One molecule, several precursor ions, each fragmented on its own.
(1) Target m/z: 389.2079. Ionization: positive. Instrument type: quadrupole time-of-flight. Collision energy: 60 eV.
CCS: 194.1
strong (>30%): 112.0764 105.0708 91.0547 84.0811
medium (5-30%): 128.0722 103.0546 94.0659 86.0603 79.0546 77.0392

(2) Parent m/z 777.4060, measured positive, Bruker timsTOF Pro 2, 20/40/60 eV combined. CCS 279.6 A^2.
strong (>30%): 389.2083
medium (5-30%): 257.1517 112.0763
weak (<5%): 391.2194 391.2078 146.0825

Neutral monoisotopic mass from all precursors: 388.2006 from 389.2079 as [M+H]+; 388.1994 from 777.4060 as [2M+H]+.
Q: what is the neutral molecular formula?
C21H28N2O5
Assign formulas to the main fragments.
from the [M+H]+ precursor, 112.0764 C6H10NO+, 105.0708 C8H9+, 94.0659 C6H8N+, 91.0547 C7H7+, 84.0811 C5H10N+
Give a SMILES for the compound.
O=C(O)CC1CN(C(=O)C2CCN(C(=O)CCc3ccccc3)CC2)CCO1
Substance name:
2-{4-[1-(3-phenylpropanoyl)piperidine-4-carbonyl]morpholin-2-yl}acetic acid
